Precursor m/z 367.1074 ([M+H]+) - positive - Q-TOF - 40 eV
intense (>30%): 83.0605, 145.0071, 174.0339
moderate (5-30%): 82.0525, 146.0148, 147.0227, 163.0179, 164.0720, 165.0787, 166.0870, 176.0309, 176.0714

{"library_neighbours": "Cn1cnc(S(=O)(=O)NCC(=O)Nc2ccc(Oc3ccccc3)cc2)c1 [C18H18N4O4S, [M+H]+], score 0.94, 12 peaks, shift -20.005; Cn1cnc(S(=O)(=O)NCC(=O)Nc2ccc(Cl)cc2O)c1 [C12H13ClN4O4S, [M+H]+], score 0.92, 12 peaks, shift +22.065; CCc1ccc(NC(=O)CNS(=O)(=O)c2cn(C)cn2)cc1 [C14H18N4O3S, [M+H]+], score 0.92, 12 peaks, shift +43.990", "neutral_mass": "366.0998", "candidate_formulas": "C15H18N4O5S (+0.9 ppm), C17H28Cl2S2 (-2.3 ppm), C21H19O4P (-5.4 ppm); 134 CHNOPSFCl formulas within 10 ppm", "formula": "C15H18N4O5S", "smiles": "Cn1cnc(S(=O)(=O)NCC(=O)Nc2ccc3c(c2)OCCCO3)c1", "name": "N-(3,4-dihydro-2H-1,5-benzodioxepin-7-yl)-2-(1-methyl-1H-imidazole-4-sulfonamido)acetamide"}
